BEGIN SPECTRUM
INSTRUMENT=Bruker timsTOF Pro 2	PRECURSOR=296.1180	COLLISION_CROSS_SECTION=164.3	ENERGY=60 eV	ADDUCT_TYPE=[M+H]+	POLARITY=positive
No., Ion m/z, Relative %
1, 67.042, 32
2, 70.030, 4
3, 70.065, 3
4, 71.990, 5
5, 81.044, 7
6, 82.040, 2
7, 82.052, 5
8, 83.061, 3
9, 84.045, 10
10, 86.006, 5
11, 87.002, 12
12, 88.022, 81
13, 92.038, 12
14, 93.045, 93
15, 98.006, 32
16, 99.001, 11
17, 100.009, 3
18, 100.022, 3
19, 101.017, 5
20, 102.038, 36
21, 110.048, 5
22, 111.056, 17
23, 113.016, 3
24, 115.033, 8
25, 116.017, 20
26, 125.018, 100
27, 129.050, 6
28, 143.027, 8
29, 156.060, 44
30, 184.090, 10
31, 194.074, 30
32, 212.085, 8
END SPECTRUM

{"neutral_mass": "295.1103", "precursor_ion": "C12H18N5O2S+", "fragments": "156.060 C6H10N3S+; 125.018 C5H5N2S+; 98.006 C4H4NS+; 93.045 C5H5N2+; 67.042 C4H5N+", "formula": "C12H17N5O2S", "rdbe": "7", "groups": "alcohol, aniline nitrogen, pyrrolidine", "smiles": "Cc1noc(C2CC(O)CN2c2nc(C(C)C)ns2)n1"}
